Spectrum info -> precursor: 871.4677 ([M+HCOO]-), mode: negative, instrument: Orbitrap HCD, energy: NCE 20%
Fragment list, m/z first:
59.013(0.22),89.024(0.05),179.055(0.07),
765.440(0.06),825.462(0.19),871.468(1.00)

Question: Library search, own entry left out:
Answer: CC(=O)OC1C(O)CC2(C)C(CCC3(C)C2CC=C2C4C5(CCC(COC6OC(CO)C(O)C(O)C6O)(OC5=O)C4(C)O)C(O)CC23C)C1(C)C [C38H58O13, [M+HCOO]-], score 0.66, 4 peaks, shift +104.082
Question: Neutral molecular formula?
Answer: C43H70O15
Question: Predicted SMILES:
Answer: C123CCC(OC4OCC(O)C(O)C4OC(C)=O)C(C)(C)C1C(OC1OC(CO)C(O)C(O)C1O)CC1C4(C)CC(O)C(C5(C)CCC(C(C)(C)O)O5)C4(C)CCC12C3
Question: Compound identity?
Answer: Astragaloside II
Question: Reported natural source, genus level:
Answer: Astragalus
